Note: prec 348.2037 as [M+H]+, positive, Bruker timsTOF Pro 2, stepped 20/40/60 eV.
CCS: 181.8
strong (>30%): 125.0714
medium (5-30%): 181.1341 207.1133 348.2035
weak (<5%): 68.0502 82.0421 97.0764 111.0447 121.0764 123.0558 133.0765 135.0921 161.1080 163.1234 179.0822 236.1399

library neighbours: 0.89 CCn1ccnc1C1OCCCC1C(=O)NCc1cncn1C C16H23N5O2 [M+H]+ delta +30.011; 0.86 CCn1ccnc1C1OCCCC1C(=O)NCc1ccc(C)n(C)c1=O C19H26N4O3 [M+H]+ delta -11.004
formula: C17H25N5O3
rdbe: 8
smiles: CCn1ccnc1C1OCCCC1C(=O)NCc1cn(C)nc1OC
